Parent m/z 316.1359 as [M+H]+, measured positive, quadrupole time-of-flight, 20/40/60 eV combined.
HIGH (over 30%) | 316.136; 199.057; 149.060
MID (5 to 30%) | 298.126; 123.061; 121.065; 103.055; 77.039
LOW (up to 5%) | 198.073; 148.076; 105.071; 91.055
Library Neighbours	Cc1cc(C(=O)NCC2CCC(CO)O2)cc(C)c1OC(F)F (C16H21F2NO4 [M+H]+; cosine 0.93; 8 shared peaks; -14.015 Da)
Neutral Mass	315.1282
Formula	C15H19F2NO4
Precursor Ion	C15H20F2NO4+
Fragments	298.126 C15H18F2NO3+, 199.057 C10H9F2O2+, 198.073 C10H10F2NO+
Neutral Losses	H2O (water) to 298.126
Smiles	Cc1cc(C(=O)NC2(CO)CCOC2)cc(C)c1OC(F)F
